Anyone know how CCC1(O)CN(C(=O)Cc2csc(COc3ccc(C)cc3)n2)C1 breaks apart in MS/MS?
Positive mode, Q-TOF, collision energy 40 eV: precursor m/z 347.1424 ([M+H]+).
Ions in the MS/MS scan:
- dominant (30-100%): 240.0936 / 102.0920 / 111.0146 / 84.0814
- intermediate (5-30%): 140.0171 / 139.0094 / 100.0765 / 138.0018
